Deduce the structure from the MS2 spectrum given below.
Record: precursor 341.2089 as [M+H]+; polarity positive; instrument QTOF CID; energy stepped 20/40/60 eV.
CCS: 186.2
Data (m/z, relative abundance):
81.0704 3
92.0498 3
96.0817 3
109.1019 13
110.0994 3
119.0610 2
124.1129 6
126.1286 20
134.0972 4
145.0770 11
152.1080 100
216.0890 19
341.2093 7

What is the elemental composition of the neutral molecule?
C18H24N6O
What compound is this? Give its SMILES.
CC(NC(=O)N1CCCC2CCCC21)c1nnnn1-c1ccccc1
